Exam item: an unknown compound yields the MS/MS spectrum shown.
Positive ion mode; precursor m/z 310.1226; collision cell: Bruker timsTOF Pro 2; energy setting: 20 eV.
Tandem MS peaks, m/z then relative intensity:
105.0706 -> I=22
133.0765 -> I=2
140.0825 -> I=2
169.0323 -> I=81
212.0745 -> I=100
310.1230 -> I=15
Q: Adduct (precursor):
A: [M+H]+
Q: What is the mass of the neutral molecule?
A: 309.1147
Q: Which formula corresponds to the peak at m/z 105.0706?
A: C8H9+
Q: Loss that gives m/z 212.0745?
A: C4H6N2O
Q: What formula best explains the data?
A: C14H19N3O3S
Q: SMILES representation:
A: c1(C)cc(S(=O)(=O)N(C)Cc2nc(CC)no2)ccc1C
